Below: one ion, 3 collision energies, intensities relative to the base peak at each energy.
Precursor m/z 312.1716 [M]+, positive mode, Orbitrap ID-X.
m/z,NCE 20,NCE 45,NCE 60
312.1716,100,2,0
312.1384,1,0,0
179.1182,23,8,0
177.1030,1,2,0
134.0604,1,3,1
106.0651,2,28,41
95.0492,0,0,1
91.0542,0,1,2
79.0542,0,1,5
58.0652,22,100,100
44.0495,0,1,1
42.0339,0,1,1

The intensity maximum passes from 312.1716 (C18H22N3O2+) at low energy to 58.0652 (C3H8N+) at high energy.
fragments: 179.1182 C10H15N2O+, 106.0651 C7H8N+, 58.0652 C3H8N+
formula: C18H22N3O2+
class: Carboxylic acids and derivatives / Amino acids, peptides, and analogues
smiles: c1ccc(NC(=O)C[N+](C)(C)CC(=O)Nc2ccccc2)cc1
name: Carcainium
